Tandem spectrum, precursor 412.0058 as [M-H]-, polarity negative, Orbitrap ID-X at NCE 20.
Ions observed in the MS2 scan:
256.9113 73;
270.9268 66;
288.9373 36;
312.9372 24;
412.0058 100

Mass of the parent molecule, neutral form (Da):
413.0142
Identify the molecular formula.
C16H17BrClN3O3
Major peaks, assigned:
312.9372 C11H7BrClN2O2-; 270.9268 C9H5BrClN2O-; 256.9113 C8H3BrClN2O-
Superclass/class:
Diazanaphthalenes / Benzodiazines
Any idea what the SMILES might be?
O=C(CC1NCCCC1O)Cn1cnc2cc(Br)c(Cl)cc2c1=O
Compound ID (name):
Halofuginone
